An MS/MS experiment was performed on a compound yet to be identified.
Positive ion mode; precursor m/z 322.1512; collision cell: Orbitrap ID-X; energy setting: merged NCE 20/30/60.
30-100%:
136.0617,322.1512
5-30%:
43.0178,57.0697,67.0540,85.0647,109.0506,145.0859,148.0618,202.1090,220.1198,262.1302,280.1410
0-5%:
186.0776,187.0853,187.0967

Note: [M+H]+ assumed; M = 322.1512 - 1.0073 = 321.1439 Da.
17 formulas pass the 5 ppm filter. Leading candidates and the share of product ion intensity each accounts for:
C14H19N5O4 +0.7 ppm, 100%
C12H21F2N5OS +1.4 ppm, 75%
C10H23F3N3O3P +3.1 ppm, 48%
C15H15N9 -3.5 ppm, 63%
C15H20FN5S +4.9 ppm, 71%
Unlike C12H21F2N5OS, C14H19N5O4 can explain m/z 145.0859, namely as C7H13O3+.
With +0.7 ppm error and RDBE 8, C14H19N5O4 fits the fragments better than the alternatives.
MS2 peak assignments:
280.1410 C12H18N5O3+, loss of ketene (C2H2O)
262.1302 C12H16N5O2+, loss of acetic acid (C2H4O2)
202.1090 C10H12N5+, loss of C4H8O4
136.0617 C5H6N5+, loss of C9H14O4
85.0647 C5H9O+, loss of C9H11N5O3
67.0540 C5H7+, loss of C9H13N5O4
43.0178 C2H3O+, loss of C12H17N5O3
Which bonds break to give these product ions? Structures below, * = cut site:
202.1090 *CC(C*)CCn1cnc2cnc(N)nc21
136.0617 *n1cnc2cnc(N)nc21
What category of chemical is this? Imidazopyrimidines / Purines and purine derivatives
The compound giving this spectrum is famciclovir, C14H19N5O4, SMILES CC(=O)OCC(CCn1cnc2cnc(N)nc21)COC(C)=O.
